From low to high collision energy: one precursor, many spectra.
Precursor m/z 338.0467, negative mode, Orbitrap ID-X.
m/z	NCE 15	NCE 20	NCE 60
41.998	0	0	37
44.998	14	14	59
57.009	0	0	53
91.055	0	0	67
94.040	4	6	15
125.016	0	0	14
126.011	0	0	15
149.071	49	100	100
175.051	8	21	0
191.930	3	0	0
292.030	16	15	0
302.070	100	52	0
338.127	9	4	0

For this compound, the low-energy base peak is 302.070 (C15H13ClN3O2-) and the high-energy base peak is 149.071 (C8H9N2O-).
- Name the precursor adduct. [M+Cl]-
- Molecular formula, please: C15H14ClN3O2
- Enter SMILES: O=C(Cc1ccccc1)NNC(=O)Nc1cccc(Cl)c1
